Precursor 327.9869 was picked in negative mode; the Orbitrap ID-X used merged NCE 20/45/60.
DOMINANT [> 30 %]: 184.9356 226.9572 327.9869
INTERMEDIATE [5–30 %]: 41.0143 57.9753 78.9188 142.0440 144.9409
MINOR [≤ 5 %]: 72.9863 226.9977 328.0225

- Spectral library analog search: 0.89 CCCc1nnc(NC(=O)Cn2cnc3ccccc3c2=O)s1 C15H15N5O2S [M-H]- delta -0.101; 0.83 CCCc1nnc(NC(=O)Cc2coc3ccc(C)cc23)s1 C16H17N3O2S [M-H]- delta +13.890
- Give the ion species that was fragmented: [M-H]-
- What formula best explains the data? C10H12BrN5OS
- What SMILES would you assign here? n1cc(Br)cn1CC(=O)Nc1nnc(C(C)C)s1
